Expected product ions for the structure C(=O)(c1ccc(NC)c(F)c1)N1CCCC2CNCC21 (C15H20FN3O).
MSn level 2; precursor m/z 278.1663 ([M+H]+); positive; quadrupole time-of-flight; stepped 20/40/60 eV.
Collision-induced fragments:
mass = { 77.040, 97.046, 104.051, 124.057, 152.051, 278.167 };
int = { 0.07, 0.07, 0.03, 0.15, 1.00, 0.23 };
label = ["", "C6H6F+", "", "C7H7FN+", "C8H7FNO+", "C15H21FN3O+"]
